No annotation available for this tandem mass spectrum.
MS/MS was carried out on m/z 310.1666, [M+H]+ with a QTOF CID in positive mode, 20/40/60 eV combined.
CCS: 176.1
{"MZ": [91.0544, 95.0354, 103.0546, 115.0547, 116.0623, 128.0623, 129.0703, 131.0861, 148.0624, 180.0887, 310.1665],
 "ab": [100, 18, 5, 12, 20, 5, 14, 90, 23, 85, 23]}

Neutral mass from [M+H]+: 310.1666 - 1.0073 = 309.1593 Da.
Formula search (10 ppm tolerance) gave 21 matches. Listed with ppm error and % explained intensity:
C17H19N5O +1.2 ppm, 100%
C14H20FN5O2 -2.5 ppm, 100%
C17H27NS2 +2.7 ppm, 66%
C16H23NO5 +5.5 ppm, 66%
C14H23N5OS -9.7 ppm, 100%
Result: C17H19N5O (+1.2 ppm, RDBE 11). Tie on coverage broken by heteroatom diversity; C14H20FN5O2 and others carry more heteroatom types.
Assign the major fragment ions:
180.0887 C7H10N5O+, loss of C10H10
148.0624 C6H6N5+, loss of C11H14O
131.0861 C10H11+, loss of C7H9N5O
129.0703 C10H9+, loss of C7H11N5O
116.0623 C9H8+, loss of C8H12N5O
115.0547 C9H7+, loss of C8H13N5O
91.0544 C7H7+, loss of C10H13N5O; benzyl/tropylium
Compound: COCc1cc(NCC2CC2c2ccccc2)n2ncnc2n1; Formula: C17H19N5O
